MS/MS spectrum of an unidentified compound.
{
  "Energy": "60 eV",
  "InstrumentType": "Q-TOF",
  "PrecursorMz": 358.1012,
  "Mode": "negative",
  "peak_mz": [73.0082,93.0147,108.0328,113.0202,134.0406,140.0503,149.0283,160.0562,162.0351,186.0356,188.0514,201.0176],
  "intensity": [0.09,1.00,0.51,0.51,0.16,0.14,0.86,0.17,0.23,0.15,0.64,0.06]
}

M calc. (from [M-H]-): 358.1012 + 1.0073 = 359.1085 Da
There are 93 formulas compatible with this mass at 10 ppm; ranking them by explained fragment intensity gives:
C9H17F3N7O3P +0.6 ppm, 100%
C18H15F2N3O3 +0.9 ppm, 100%
C11H15F2N9OS -1.0 ppm, 100%
C12H16F2N7O2P +3.8 ppm, 100%
C13H21N5O3S2 -0.3 ppm, 95%
Tie-break: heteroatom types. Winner C18H15F2N3O3 (+0.9 ppm, RDBE 12); runner-up C9H17F3N7O3P needs more element kinds.
Fragment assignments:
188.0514 C11H7FNO-, loss of C7H7FN2O2
160.0562 C10H7FN-, loss of C8H7FN2O3
113.0202 C6H3F2-, loss of C12H11N3O3
108.0328 C5H4N2O-, loss of C13H10F2NO2
93.0147 C6H2F-, loss of C12H12FN3O3
Rough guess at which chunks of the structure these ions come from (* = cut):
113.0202 *c1c(F)cccc1F
108.0328 *Nc1ccc(=O)n(*)c1
Identification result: 3-[5-(2,6-difluorophenyl)-1,3-oxazol-2-yl]-N-(1-methyl-6-oxo-1,6-dihydropyridin-3-yl)propanamide (C18H15F2N3O3) with SMILES Cn1cc(NC(=O)CCc2ncc(-c3c(F)cccc3F)o2)ccc1=O.
